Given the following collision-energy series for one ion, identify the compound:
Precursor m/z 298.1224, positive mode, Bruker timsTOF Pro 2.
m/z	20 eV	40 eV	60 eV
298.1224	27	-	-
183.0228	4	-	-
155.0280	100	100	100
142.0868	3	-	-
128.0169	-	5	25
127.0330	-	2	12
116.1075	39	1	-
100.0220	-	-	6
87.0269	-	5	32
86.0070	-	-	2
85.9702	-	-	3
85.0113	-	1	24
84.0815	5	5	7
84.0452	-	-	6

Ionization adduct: [M+H]+. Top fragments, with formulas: 155.0280 C6H7N2OS+, 127.0330 C5H7N2S+, 116.1075 C6H14NO+. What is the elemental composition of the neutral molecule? C13H19N3O3S. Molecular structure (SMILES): C1(OC)CCCN(C(=O)C(=O)Nc2nc(C)c(C)s2)C1. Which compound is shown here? N-(4,5-dimethyl-1,3-thiazol-2-yl)-2-(3-methoxypiperidin-1-yl)-2-oxoacetamide.
